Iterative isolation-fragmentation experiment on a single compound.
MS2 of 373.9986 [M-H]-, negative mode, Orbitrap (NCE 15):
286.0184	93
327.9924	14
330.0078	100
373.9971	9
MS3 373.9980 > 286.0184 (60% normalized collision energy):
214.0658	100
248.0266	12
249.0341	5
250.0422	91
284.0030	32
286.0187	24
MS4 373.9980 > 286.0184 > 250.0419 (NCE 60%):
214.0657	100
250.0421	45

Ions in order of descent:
C18H10Cl2NO4- -(C2O4)-> C16H10Cl2N- -(ClH)-> C16H9ClN-
Elemental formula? C18H11Cl2NO4. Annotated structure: O=C(O)C(=Cc1c(C(=O)O)[nH]c2cc(Cl)cc(Cl)c12)c1ccccc1.
